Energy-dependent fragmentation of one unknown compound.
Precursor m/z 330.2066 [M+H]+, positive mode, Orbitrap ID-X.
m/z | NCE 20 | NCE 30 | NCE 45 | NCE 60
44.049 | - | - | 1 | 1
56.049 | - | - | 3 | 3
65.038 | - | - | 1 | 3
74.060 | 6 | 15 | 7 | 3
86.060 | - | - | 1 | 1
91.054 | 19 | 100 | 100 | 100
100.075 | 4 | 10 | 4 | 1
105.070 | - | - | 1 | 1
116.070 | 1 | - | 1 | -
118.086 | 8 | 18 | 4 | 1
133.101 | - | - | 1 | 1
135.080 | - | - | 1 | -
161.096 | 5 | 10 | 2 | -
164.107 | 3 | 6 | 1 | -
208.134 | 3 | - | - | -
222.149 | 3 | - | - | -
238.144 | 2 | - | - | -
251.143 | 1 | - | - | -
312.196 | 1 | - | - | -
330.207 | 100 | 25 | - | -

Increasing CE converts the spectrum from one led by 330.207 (C20H28NO3+) to one led by 91.054 (C7H7+).
- Can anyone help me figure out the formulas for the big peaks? 118.086 C5H12NO2+, 91.054 C7H7+, 74.060 C3H8NO+
- From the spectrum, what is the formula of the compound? C20H27NO3
- Inferred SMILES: Cc1ccc(OCC(O)CN(CCO)Cc2ccccc2)c(C)c1
